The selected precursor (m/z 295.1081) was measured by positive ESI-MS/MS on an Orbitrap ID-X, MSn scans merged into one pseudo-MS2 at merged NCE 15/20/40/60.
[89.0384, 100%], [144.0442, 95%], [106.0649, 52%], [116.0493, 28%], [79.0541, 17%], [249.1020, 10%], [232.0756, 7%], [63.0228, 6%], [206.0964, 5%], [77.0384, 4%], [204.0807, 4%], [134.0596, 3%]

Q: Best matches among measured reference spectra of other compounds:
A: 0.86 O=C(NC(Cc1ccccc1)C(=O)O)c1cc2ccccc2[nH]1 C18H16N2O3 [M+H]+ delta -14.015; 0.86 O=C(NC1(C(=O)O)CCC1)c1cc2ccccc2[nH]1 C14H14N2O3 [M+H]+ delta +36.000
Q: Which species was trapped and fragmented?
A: [M+H]+
Q: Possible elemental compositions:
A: C9H16ClFN6O2 (+0.3 ppm), C8H16FN6O3P (+0.9 ppm), C10H14N8OS (-1.0 ppm), C17H14N2O3 (+1.3 ppm), C13H18F3O2P (+4.0 ppm); 21 CHNOPSFCl formulas within 5 ppm
Q: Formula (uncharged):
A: C17H14N2O3
Q: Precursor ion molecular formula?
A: C17H15N2O3+
Q: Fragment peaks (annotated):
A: 144.0442 C9H6NO+, 106.0649 C7H8N+, 89.0384 C7H5+
Q: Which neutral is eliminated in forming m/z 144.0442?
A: C8H9NO2
Q: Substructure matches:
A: carboxylic acid, amide, benzene ring, indole
Q: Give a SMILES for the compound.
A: O=C(NC(C(=O)O)c1ccccc1)c1cc2ccccc2[nH]1
